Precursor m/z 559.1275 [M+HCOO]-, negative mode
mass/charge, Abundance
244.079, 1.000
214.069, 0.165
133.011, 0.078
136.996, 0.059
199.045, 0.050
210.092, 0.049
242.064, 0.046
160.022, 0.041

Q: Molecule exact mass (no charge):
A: 514.1286
Q: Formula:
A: C25H21F3N4O3S
Q: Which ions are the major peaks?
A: 242.064 C14H12NOS-; 136.996 C3F3N2O-
Q: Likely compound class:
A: Oxadiazoles
Q: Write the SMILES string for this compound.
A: n1oc(C(F)(F)F)nc1-c1cccc(C(=O)NCC2(c3nc(-c4ccccc4)cs3)CCOCC2)c1
Q: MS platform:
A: Orbitrap ID-X
Q: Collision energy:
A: NCE 60
